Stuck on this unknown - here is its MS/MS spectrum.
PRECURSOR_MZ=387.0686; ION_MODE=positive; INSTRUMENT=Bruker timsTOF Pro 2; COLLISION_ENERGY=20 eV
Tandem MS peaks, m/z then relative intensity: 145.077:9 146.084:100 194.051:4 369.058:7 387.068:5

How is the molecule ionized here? [M+H]+
Give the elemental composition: C18H15ClN4O2S
Identify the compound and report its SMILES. c1cc(C)c2nc(CS(=O)Cc3noc(-c4ccc(Cl)cc4)n3)cn2c1
